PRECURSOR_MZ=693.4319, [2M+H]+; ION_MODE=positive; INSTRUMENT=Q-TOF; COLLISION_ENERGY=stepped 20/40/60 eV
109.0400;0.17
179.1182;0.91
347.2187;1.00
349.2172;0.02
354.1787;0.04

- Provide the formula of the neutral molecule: C17H26N6O2
- Looking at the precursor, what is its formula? C34H53N12O4+
- Major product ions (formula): 347.2187 C17H27N6O2+, 179.1182 C10H15N2O+, 109.0400 C5H5N2O+
- How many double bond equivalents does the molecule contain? 8
- Write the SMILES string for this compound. CCC(CC)n1ncc(C(=O)N2CCCC(c3nc(=O)[nH][nH]3)C2)c1C
